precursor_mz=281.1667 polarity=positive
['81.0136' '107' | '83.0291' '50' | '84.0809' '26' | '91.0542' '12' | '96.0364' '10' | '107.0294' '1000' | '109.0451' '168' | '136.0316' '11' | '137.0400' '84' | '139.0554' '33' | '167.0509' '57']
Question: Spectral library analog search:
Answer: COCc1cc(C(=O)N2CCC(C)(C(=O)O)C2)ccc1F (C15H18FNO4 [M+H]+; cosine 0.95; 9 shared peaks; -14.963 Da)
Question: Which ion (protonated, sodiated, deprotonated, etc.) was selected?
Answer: [M+H]+
Question: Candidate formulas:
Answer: C12H22F2N2O3 (-1.5 ppm), C15H21FN2O2 (+2.6 ppm), C15H24N2OS (-5.4 ppm); 13 CHNOPSFCl formulas within 10 ppm
Question: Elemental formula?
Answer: C15H21FN2O2
Question: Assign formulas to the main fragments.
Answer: 167.0509 C9H8FO2+, 139.0554 C8H8FO+, 137.0400 C8H6FO+, 109.0451 C7H6F+, 107.0294 C7H4F+
Question: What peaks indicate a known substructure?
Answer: 109.0451 = fluorobenzyl; 84.0809 = tetrahydropyridinium (piperidine type)
Question: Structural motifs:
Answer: amide; methoxy; secondary amine; benzene ring; piperidine; aryl fluoride
Question: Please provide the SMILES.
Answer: COCc1cc(C(=O)N(C)C2CCNCC2)ccc1F
Question: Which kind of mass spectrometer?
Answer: Bruker timsTOF Pro 2
Question: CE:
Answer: 60 eV
Question: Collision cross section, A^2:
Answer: 170.2
